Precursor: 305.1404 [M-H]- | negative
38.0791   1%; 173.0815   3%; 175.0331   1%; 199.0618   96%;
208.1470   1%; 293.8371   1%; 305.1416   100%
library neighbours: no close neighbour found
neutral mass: 306.1481
candidate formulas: C14H23FO6 (-0.6 ppm), C18H18N4O (-1.3 ppm), C8H19FN10S (-7.2 ppm), C12H22F4O4 (+7.4 ppm); 27 CHNOPSFCl formulas within 10 ppm
formula: C18H18N4O
groups: amide; benzene ring
smiles: Cc1nc(-c2cccc(NC(=O)C(C)c3ccccc3)c2)n[nH]1
instrument: Bruker timsTOF Pro 2
collision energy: stepped 20/40/60 eV
ccs: 189.5
